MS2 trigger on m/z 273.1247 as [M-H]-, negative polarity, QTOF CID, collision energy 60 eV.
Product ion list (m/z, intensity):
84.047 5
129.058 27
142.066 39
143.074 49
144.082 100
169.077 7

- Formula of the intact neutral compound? C15H18N2O3
- Annotation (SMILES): Cc1ccc2[nH]c(C(=O)NCCCC(=O)O)cc2c1C
- State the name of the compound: 4-[(4,5-dimethyl-1H-indol-2-yl)formamido]butanoic acid
